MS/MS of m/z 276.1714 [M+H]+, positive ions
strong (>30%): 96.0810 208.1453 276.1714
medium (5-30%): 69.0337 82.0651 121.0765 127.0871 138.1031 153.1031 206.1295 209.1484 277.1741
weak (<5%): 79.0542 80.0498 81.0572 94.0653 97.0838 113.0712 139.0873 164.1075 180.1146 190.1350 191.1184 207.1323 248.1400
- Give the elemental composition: C15H21N3O2
- Total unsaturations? 7
- Anyone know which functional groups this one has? amide, pyrrolidine
- Report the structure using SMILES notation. CC(C)c1nnc(C23CCC2CCN3C(=O)C2CC2)o1
- Instrument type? Bruker timsTOF Pro 2
- Collision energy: stepped 20/40/60 eV
- CCS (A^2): 165.0
